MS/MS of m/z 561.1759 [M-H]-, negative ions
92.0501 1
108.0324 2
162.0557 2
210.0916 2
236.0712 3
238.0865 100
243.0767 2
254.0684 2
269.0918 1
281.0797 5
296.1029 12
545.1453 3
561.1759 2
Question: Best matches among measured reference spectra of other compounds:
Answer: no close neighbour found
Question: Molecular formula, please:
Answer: C32H26N4O6
Question: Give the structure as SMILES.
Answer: COc1cc2nccc(Oc3ccc(NC(=O)c4cc5c(n(-c6ccccc6)c4=O)CCCC5=O)nc3)c2cc1OC
Question: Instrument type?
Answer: Orbitrap ID-X
Question: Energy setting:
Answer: NCE 45
